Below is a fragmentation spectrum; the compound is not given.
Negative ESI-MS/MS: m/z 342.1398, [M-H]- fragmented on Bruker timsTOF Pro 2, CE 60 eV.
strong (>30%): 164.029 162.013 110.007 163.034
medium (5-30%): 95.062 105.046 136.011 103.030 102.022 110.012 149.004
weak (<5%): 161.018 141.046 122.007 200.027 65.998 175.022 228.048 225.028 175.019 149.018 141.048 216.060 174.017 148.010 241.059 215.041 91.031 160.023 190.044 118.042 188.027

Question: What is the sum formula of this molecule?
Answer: C17H21N5OS
Question: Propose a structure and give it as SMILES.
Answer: CCn1cc(C2OCCCC2Nc2ncnc3sc(C)cc23)cn1
